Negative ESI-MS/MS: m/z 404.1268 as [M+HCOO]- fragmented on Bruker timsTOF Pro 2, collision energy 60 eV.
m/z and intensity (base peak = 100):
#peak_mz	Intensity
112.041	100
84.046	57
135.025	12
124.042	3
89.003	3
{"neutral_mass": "359.1281", "formula": "C18H18FN3O4", "smiles": "CNC(=O)C1CC(=O)N(C2CN(C(=O)c3cc4cccc(F)c4o3)C2)C1"}
